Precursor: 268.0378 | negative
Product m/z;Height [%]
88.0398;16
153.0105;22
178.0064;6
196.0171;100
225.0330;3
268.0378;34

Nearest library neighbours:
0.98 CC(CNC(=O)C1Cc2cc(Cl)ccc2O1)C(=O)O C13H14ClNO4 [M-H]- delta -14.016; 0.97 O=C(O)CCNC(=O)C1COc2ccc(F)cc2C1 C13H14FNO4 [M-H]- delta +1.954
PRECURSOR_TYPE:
[M-H]-
Exact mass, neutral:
269.0455
Candidate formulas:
C12H12ClNO4 (-1.5 ppm), C6H12F4NO4P (+4.0 ppm), C8H13FNO6P (-5.1 ppm); 31 CHNOPSFCl formulas within 10 ppm
Empirical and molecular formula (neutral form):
C12H12ClNO4
What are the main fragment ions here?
196.0171 C9H7ClNO2-, 178.0064 C9H5ClNO-, 153.0105 C8H6ClO-, 88.0398 C3H6NO2-
Candidate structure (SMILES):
O1c2ccc(Cl)cc2CC1C(=O)NCCC(=O)O
Known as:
3-[(5-chloro-2,3-dihydro-1-benzofuran-2-yl)formamido]propanoic acid
MS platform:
Bruker timsTOF Pro 2
Which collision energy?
20 eV
CCS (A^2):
225.2
